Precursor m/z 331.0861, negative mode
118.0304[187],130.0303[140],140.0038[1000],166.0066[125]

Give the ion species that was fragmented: [M-H]-. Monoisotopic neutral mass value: 332.0928. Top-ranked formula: C17H17ClN2O3. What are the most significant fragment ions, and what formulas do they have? 166.0066 C8H5ClNO-, 140.0038 C7H5ClO-, 130.0303 C8H4NO-, 118.0304 C7H4NO-. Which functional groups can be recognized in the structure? amide, methoxy, benzene ring, aryl chloride. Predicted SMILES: CNC(=O)c1cccc(NC(=O)Cc2cc(Cl)ccc2OC)c1. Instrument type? Bruker timsTOF Pro 2. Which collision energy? 60 eV. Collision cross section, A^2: 182.3.
